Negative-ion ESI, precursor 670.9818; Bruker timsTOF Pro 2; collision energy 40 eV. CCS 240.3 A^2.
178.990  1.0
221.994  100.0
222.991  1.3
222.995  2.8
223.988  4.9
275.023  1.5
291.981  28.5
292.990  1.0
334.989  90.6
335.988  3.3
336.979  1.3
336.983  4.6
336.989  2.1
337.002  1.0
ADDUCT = [2M-H]-
FORMULA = C12H8ClF3N2O2S
RDBE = 8
